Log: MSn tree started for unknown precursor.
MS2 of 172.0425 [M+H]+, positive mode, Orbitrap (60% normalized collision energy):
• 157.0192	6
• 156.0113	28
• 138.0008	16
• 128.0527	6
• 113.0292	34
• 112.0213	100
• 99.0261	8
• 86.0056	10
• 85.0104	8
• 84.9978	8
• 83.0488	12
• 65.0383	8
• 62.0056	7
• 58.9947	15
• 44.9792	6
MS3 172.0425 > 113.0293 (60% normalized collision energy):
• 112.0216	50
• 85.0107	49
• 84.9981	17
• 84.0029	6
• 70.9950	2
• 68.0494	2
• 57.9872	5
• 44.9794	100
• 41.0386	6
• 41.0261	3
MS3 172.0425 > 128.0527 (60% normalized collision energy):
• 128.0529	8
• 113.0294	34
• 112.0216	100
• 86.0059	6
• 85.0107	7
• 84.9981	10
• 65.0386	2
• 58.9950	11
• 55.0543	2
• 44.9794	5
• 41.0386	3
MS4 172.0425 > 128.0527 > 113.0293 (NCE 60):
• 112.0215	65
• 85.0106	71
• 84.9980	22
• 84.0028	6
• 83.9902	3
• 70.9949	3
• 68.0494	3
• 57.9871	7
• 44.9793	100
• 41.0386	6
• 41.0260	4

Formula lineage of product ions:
C7H10NO2S+ -(C2H3O2)-> C5H7NS+
C7H10NO2S+ -(CO2)-> C6H10NS+ -(CH3)-> C5H7NS+
1. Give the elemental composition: C7H9NO2S
2. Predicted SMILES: c1nc(C(C)C)c(C(=O)O)s1
3. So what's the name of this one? 4-Isopropylthiazole-5-carboxylic acid
